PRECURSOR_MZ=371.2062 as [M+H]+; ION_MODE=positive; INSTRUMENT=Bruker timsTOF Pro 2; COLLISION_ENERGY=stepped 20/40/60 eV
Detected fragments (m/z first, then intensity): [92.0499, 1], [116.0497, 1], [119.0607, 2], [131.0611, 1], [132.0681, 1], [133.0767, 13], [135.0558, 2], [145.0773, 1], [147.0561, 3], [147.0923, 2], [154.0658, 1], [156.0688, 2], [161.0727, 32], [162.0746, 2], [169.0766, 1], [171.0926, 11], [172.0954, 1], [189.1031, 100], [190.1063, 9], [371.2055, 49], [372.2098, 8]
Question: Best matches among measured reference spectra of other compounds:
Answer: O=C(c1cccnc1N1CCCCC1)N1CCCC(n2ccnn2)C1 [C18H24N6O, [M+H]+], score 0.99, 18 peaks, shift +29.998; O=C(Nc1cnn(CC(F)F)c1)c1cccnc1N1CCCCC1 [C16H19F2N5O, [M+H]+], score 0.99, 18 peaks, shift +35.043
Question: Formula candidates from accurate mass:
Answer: C20H29ClF2N2 (+0.5 ppm), C16H30F3N2O2P (-2.1 ppm), C18H25F3N4O (+2.4 ppm), C20H31FO3S (+3.1 ppm), C18H33F3S2 (+3.6 ppm); 55 CHNOPSFCl formulas within 10 ppm
Question: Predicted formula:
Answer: C18H25F3N4O
Question: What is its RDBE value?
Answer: 7
Question: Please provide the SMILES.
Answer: CC1CN(C(=O)c2cccnc2N2CCCCC2)CCN1CC(F)(F)F
